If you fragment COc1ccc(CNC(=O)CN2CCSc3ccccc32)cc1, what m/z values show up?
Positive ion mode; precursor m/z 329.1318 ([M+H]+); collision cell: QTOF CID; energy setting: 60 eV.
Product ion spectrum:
>30% at m/z 121.065.
5-30% at m/z 77.039, 78.046, 91.054, 136.022.
<5% at m/z 106.042, 109.011, 149.030, 164.054.
Collision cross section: 183.6
